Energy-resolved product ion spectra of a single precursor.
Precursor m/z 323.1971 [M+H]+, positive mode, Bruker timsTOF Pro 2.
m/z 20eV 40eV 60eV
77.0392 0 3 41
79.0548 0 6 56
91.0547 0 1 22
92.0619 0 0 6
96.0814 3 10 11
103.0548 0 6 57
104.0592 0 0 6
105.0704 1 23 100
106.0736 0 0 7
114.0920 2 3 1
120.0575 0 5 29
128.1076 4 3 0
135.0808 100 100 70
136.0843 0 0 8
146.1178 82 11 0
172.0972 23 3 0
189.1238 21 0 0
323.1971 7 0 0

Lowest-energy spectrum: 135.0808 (C9H11O+) on top. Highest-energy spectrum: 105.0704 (C8H9+) on top.
1. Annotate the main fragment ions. 189.1238 C8H17N2O3+; 172.0972 C8H14NO3+; 146.1178 C7H16NO2+; 135.0808 C9H11O+; 120.0575 C8H8O+; 105.0704 C8H9+; 103.0548 C8H7+; 96.0814 C6H10N+
2. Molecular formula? C17H26N2O4
3. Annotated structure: COc1ccc(C(C)NC(=O)N2CC(OC)CC2(C)CO)cc1
